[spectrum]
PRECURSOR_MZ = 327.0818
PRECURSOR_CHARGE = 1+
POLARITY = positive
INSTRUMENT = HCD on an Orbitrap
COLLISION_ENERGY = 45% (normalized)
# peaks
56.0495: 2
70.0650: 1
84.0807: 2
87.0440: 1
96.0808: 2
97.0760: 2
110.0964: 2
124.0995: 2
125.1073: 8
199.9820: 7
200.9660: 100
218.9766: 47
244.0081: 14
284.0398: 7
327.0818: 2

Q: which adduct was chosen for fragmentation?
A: [M+H]+
Q: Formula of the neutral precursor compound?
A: C13H19BrN4O
Q: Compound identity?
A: 2-[(4-bromo-1,5-dimethyl-1H-pyrazol-3-yl)carbonyl]octahydropyrrolo[1,2-a]pyrazine
Q: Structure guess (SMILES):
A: Cc1c(Br)c(C(=O)N2CCN3CCCC3C2)nn1C
